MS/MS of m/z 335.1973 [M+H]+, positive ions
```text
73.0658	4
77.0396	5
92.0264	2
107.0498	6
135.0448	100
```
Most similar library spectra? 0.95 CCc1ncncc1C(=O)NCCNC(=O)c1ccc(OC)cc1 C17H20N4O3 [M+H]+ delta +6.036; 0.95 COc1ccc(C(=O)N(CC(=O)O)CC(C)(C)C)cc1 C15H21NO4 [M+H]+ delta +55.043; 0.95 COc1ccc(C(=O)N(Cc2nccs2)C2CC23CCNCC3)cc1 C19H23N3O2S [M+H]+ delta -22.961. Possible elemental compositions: C15H27FN2O5 (-1.1 ppm), C18H26N2O4 (+2.3 ppm), C16H31O5P (-2.7 ppm); 28 CHNOPSFCl formulas within 10 ppm. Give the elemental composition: C18H26N2O4. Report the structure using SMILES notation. COc1ccc(C(=O)N2CCCN(C(=O)C(C)(C)OC)CC2)cc1. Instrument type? Bruker timsTOF Pro 2. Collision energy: 40 eV. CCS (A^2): 176.3.
